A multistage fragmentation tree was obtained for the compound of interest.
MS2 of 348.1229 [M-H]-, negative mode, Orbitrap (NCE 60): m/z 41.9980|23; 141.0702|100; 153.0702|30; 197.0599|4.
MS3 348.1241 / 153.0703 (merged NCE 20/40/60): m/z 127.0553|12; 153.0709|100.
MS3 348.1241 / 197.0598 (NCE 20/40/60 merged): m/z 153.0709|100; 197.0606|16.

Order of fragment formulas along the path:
C21H18NO4-, minus C9H9NO4 gives C12H9-
C21H18NO4-, minus C8H9NO2 gives C13H9O2-
FORMULA: C21H19NO4
SMILES: c1cccc(COC(=O)NC(Cc2ccc3ccccc3c2)C(=O)O)c1
